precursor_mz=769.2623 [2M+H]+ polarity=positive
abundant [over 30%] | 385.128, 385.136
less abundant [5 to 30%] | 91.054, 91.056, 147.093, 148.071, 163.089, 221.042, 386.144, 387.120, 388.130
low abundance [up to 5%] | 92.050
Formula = C19H20N4O3S
Name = 1-benzyl-N-[(2R,3S)-2-(pyridin-3-yl)oxolan-3-yl]-1H-pyrazole-4-sulfonamide
Smiles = O=S(=O)(NC1CCOC1c1cccnc1)c1cnn(Cc2ccccc2)c1
Instrument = Bruker timsTOF Pro 2
Collision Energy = 60 eV
Ccs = 275.3
